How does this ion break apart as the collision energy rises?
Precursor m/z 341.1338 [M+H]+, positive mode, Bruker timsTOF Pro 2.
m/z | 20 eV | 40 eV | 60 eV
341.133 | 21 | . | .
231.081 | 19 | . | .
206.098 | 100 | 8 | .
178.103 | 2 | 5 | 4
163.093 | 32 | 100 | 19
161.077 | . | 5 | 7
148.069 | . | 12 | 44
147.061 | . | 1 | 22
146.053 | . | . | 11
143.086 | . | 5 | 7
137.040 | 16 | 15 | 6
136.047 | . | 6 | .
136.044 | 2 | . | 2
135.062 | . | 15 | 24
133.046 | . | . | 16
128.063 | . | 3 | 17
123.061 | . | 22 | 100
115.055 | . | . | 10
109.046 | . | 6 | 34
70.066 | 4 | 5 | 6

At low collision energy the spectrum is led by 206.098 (C12H13FNO+); at high energy, 123.061 (C8H8F+) takes over.
{"fragments": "206.098 C12H13FNO+; 163.093 C11H12F+; 148.069 C10H9F+; 147.061 C10H8F+; 146.053 C10H7F+; 135.062 C9H8F+; 133.046 C9H6F+; 123.061 C8H8F+", "formula": "C16H21FN2O3S", "smiles": "c1(C)cc(F)ccc1C1CCCN1C(=O)NC1CCS(=O)(=O)C1"}
